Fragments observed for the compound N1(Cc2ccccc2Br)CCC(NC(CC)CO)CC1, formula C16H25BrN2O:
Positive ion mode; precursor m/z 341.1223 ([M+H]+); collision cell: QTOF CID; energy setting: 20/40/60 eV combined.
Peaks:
168.9653 → 100 [C7H6Br+], 252.0385 → 47 [C12H15BrN+], 341.1230 → 33 [C16H26BrN2O+], 90.0462 → 19 [C7H6+], 89.0385 → 8 [C7H5+]
Collision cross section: 165.4
